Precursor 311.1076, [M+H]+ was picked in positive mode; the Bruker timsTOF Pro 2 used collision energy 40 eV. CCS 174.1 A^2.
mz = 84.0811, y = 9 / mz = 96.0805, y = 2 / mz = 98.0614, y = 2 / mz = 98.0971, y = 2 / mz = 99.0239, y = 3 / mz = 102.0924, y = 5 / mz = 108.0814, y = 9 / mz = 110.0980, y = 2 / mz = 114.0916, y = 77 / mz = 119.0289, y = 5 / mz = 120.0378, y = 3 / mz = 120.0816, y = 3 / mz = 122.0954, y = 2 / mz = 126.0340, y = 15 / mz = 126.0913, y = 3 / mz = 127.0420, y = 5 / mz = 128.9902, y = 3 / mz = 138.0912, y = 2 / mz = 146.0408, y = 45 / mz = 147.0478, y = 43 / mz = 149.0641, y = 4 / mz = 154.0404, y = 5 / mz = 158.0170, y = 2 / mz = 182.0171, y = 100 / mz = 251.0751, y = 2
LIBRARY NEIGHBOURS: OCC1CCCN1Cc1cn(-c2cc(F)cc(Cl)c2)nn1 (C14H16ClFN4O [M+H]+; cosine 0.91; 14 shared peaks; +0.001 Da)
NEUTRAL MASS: 310.0997
FORMULA: C14H16ClFN4O
SMILES: OCC1CCCN1Cc1cn(-c2ccc(F)c(Cl)c2)nn1
